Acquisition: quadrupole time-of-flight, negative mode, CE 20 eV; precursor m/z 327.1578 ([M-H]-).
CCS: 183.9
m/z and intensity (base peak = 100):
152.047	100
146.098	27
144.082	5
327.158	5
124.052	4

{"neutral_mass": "328.1648", "precursor_ion": "C16H19N6O2-", "fragments": "146.098 C10H12N-; 144.082 C10H10N-", "formula": "C16H20N6O2", "rdbe": "10", "groups": "amide, benzene ring", "smiles": "Cc1cc2c(cc1C)N(C(=O)C(C)NC(=O)Cn1cnnn1)CC2", "name": "N-[(2S)-1-(5,6-dimethyl-2,3-dihydro-1H-indol-1-yl)-1-oxopropan-2-yl]-2-(1H-1,2,3,4-tetrazol-1-yl)acetamide"}
